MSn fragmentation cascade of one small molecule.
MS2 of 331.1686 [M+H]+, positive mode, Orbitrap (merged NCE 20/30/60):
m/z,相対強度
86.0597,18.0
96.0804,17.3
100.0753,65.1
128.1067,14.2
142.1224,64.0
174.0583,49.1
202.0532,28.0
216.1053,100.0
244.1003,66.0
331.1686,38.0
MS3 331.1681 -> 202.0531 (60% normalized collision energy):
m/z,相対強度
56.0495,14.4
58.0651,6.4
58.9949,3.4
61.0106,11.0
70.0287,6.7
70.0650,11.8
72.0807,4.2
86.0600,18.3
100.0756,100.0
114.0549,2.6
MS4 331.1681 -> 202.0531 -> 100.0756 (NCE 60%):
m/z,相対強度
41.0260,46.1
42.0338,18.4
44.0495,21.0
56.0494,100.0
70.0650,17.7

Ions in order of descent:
C15H27N2O4S+ -(C7H15NO)-> C8H12NO3S+ -(C3H2O2S)-> C5H10NO+
formula	C15H26N2O4S
smiles	COC1CN(C(=O)CSCC(=O)N2CCOCC2)CCC1C
